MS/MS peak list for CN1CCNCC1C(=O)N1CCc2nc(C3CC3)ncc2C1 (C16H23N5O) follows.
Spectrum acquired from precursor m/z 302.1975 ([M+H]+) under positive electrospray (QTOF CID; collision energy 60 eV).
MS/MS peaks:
**large, > 30 %** 70.066 [C4H8N+],84.069 [C4H8N2+],99.092 [C5H11N2+]
**medium, 5–30 %** 83.061 [C4H7N2+]
CCS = 180.5
